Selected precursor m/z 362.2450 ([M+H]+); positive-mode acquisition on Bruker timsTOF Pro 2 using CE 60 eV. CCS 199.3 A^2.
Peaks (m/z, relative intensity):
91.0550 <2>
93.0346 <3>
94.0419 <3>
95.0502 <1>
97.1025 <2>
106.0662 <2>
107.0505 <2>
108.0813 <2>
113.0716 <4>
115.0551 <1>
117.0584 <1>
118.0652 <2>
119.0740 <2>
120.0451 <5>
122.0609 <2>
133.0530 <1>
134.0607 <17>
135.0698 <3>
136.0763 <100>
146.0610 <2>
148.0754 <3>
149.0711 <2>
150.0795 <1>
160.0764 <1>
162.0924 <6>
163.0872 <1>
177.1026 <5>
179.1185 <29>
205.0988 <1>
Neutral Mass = 361.2365
Precursor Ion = C20H32N3O3+
Fragments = 179.1185 C10H15N2O+, 136.0763 C8H10NO+, 134.0607 C8H8NO+
Formula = C20H31N3O3
Rdbe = 7
Groups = phenol, aniline nitrogen, urea, benzene ring, piperazine
Smiles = CC1CCCCC1OCCNC(=O)N1CCN(c2cccc(O)c2)CC1
